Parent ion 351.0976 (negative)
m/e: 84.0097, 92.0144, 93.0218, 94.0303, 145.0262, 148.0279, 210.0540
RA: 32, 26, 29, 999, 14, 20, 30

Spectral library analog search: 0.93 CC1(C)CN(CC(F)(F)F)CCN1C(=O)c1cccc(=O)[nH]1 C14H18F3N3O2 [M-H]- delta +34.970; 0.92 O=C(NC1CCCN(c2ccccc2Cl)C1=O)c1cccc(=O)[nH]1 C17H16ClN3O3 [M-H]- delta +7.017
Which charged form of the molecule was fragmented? [M-H]-
Which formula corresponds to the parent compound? C17H15F3N2O3
Elemental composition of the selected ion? C17H14F3N2O3-
Formula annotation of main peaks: 94.0303 C5H4NO-
Double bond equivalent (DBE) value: 10
Functional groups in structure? amide; alcohol; benzene ring; pyridine; pyrrolidine; trifluoromethyl
Give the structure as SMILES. O=C(c1cccc(=O)[nH]1)N1CC(O)CC1c1cccc(C(F)(F)F)c1
Which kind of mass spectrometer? Bruker timsTOF Pro 2
CE: 60 eV
Collision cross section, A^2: 178.7
